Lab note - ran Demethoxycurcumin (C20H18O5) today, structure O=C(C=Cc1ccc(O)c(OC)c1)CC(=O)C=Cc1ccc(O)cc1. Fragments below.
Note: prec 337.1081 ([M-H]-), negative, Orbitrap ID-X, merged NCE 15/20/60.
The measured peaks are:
mass: [119.0500, 217.0500, 173.0605, 337.1068, 187.0395, 149.0606, 134.0372, 158.0372, 143.0500, 201.0192, 117.0343, 145.0294, 160.0166, 175.0399, 132.0214]
abundance: [100, 56, 27, 24, 21, 17, 16, 14, 13, 7, 5, 5, 4, 3, 3]
annotation: ["C8H7O-", "C12H9O4-", "C11H9O2-", "C20H17O5-", "C11H7O3-", "C9H9O2-", "C8H6O2-", "C10H6O2-", "C10H7O-", "C11H5O4-", "C8H5O-", "C9H5O2-", "C9H4O3-", "C10H7O3-", "C8H4O2-"]
